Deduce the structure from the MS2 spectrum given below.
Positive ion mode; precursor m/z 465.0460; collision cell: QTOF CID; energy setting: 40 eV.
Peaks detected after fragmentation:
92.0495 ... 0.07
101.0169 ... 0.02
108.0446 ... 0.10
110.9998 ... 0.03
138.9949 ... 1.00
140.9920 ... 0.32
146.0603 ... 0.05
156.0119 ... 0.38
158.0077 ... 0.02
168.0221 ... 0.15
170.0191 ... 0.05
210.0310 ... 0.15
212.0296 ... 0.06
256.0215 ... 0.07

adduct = [M+H]+
formula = C19H17ClN4O4S2
smiles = c1(NC(=O)CCNC(=O)c2ccc(Cl)cc2)ccc(S(=O)(=O)Nc2nccs2)cc1
